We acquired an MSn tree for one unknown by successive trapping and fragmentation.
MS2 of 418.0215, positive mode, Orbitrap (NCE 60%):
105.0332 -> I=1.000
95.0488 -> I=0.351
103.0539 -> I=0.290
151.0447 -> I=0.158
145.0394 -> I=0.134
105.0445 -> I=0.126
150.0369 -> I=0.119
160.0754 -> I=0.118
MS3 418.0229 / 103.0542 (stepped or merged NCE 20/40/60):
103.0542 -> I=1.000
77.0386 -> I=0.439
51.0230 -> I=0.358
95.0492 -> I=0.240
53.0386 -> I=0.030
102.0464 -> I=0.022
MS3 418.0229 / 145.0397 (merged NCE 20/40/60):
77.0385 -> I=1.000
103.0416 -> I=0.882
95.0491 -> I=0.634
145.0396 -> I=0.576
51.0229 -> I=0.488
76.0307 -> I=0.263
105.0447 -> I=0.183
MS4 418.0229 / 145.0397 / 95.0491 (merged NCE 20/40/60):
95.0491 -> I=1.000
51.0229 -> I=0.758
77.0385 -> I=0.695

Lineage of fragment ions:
C18H17BrN3O2S+, minus C10H10BrN3O2S gives C8H7+
1. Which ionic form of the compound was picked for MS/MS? [M+H]+
2. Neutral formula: C18H16BrN3O2S
3. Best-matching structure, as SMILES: Cc1cc(Br)cc(C)c1NC(=O)Cn1nc(-c2ccccc2)oc1=S
